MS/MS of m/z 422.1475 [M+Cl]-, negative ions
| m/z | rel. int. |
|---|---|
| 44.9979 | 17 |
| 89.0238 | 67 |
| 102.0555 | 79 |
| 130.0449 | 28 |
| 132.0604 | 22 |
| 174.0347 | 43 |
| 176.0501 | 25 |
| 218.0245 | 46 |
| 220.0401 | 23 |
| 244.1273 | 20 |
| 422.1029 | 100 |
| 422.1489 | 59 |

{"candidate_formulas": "C14H34N3O3PS2 (+0.5 ppm), C17H29ClF3NO3 (-1.8 ppm), C18H27F2N3O2S (-2.9 ppm), C18H24F3N3O3 (+2.9 ppm), C16H21F4N7 (-3.5 ppm); 40 CHNOPSFCl formulas within 5 ppm", "formula": "C18H24F3N3O3", "smiles": "O=C(NC1CCN(C(=O)c2ccoc2)CC1)C1CCCN(CC(F)(F)F)C1", "instrument": "Orbitrap ID-X", "collision_energy": "NCE 15/20/60 merged"}
